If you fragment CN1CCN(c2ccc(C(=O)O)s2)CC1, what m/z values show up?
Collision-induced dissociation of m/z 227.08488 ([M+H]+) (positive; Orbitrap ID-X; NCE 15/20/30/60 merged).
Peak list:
>30%	227.08507
5-30%	58.06496; 70.06488; 125.02907; 183.09521
<5%	42.03369; 44.04934; 56.04933; 80.04914; 85.01042; 93.05700; 97.01033; 99.09165; 124.02128
